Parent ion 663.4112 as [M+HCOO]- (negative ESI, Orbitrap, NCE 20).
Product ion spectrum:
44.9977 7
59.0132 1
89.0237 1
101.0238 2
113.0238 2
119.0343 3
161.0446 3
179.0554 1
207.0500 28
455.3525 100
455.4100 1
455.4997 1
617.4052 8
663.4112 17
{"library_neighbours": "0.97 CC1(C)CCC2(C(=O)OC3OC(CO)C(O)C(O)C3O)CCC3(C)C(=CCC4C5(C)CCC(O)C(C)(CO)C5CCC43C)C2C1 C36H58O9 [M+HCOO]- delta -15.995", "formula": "C36H58O8", "fragments": "617.4052 C36H57O8-, 455.3525 C30H47O3-, 207.0500 C7H11O7-, 119.0343 C4H7O4-, 44.9977 CHO2-", "neutral_losses": "CH2O2 (formic acid from the adduct) to 617.4052", "smiles": "CC1(C)CCC2(C(=O)OC3OC(CO)C(O)C(O)C3O)CCC3(C)C(=CCC4C5(C)CCC(O)C(C)(C)C5CCC43C)C2C1", "reported_from": "Panax japonicus, Hemsleya macrosperma and others"}
